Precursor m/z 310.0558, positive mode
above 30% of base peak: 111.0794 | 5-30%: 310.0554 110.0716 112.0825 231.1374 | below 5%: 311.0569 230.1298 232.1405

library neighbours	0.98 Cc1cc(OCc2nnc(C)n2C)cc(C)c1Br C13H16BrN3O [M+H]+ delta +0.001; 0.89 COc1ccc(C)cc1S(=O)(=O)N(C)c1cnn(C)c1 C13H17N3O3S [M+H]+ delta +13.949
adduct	[M+H]+
neutral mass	309.0477
formula	C13H16BrN3O
fragments	231.1374 C13H17N3O+; 110.0716 C5H8N3+
smiles	Cc1cc(OCc2nnc(C)n2C)c(C)cc1Br
instrument	Bruker timsTOF Pro 2
collision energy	20 eV
ccs	167.8
